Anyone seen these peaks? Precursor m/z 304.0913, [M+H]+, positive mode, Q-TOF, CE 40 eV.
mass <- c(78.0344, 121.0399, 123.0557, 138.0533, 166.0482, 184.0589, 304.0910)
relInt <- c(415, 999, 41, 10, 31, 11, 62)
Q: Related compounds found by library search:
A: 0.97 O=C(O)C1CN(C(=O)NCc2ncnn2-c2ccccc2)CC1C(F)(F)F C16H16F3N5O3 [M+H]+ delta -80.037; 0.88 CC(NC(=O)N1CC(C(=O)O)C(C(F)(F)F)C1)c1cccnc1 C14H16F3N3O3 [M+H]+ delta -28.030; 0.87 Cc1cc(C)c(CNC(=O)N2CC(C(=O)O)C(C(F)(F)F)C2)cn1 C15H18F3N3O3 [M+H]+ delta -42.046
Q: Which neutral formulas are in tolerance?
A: C17H18ClNS (-2.7 ppm), C12H12F3N3O3 (+3.1 ppm), C8H19FN3O4PS (+7.4 ppm); 48 CHNOPSFCl formulas within 10 ppm
Q: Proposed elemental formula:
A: C12H12F3N3O3
Q: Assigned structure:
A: Nc1ccncc1C(=O)N1CC(C(=O)O)C(C(F)(F)F)C1
